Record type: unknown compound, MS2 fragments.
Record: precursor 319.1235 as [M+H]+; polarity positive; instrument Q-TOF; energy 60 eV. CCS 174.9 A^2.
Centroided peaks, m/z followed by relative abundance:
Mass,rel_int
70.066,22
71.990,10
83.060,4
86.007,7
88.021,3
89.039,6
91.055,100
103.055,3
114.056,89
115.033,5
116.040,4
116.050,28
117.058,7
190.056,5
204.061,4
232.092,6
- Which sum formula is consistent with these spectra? C15H18N4O2S
- Proposed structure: c1(N(C)CCN2CCOC2=O)nnc(Cc2ccccc2)s1
- Which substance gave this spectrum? 3-{2-[(5-benzyl-1,3,4-thiadiazol-2-yl)(methyl)amino]ethyl}-1,3-oxazolidin-2-one
